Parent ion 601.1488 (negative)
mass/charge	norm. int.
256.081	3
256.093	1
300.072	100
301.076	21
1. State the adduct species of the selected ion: [2M-H]-
2. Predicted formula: C13H16FNO4S
3. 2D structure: Cc1cc(F)cc(S(=O)(=O)N2CC(C)C(C(=O)O)C2)c1
4. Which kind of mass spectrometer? Bruker timsTOF Pro 2
5. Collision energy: 20 eV
6. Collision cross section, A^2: 224.4
